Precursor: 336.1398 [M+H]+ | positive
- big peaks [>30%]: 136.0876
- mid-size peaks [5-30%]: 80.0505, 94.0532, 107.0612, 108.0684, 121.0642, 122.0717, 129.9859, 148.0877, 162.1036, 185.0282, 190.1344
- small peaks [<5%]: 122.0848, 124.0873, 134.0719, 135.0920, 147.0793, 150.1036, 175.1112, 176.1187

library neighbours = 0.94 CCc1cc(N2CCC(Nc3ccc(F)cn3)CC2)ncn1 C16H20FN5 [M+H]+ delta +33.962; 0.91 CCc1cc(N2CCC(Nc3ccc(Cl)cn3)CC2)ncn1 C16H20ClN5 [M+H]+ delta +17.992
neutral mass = 335.1313
candidate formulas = C14H18FN7S (-1.0 ppm), C16H19ClFN5 (+3.6 ppm), C13H17N7O4 (-5.0 ppm), C21H21NOS (-5.6 ppm); 57 CHNOPSFCl formulas within 10 ppm
formula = C16H19ClFN5
smiles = CCc1cc(N2CCC(Nc3ncc(Cl)cc3F)CC2)ncn1
name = 5-chloro-N-[1-(6-ethylpyrimidin-4-yl)piperidin-4-yl]-3-fluoropyridin-2-amine
instrument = Bruker timsTOF Pro 2
collision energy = 60 eV
ccs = 186.3
